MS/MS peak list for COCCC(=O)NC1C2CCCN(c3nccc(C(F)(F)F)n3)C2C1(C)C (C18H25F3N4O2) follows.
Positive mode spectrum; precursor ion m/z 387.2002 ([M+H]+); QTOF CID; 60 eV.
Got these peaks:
tall [30-100%]: 77.0395	91.0548	93.0704 [C7H9+]	176.0437 [C6H5F3N3+]	213.0520	216.0751 [C9H9F3N3+]	228.0751 [C10H9F3N3+]	240.0750 [C11H9F3N3+]
Ion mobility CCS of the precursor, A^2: 183.9
